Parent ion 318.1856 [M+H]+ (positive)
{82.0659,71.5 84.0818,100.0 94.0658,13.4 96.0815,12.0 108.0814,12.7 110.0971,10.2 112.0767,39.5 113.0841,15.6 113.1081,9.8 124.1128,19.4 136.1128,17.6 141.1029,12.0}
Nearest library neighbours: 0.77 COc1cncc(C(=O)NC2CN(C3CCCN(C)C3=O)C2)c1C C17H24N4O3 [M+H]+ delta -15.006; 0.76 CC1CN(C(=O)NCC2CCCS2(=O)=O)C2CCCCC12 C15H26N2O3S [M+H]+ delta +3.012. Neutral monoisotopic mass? 317.1773. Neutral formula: C14H27N3O3S. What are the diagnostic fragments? 84.0818 = tetrahydropyridinium (piperidine type). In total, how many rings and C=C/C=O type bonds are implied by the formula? 3. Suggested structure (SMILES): C1(N(C)S(=O)(=O)CC)CCN(C2CCCN(C)C2=O)CC1. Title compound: N-methyl-N-{1'-methyl-2'-oxo-[1,3'-bipiperidin]-4-yl}ethane-1-sulfonamide. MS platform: Bruker timsTOF Pro 2. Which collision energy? 60 eV. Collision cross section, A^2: 175.4.
